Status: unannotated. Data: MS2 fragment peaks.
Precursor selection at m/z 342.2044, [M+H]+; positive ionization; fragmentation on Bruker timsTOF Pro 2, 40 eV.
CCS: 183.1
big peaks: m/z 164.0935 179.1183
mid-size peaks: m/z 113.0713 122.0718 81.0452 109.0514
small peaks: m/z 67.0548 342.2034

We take [M+H]+, so the intact neutral weighs 342.2044 - 1.0073 = 341.1971 Da.
Note: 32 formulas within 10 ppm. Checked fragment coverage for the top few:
C14H24FN7O2 -1.3 ppm, 100%
C17H23N7O +2.1 ppm, 100%
C15H28N5O2P -2.7 ppm, 100%
C16H27N3O5 +6.0 ppm, 100%
Fragment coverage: C17H23N7O equals C16H27N3O5. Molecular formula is C17H23N7O (+2.1 ppm, RDBE 10).
Sub-formulas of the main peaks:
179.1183 C10H15N2O+, loss of C7H9N5
164.0935 C7H10N5+, loss of C10H14N2O
113.0713 C5H9N2O+, loss of C12H15N5
81.0452 C4H5N2+, loss of C13H19N5O
Interpreted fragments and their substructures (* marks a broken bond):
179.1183 *C1CCC(Cc2nnc(CC)o2)C1
164.0935 *Nc1c(C)c(C)nc2ncnn12
113.0713 *Cc1nnc(CC)o1
The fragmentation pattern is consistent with c1(C)nc2ncnn2c(NC2CCC(Cc3nnc(CC)o3)C2)c1C, formula C17H23N7O.
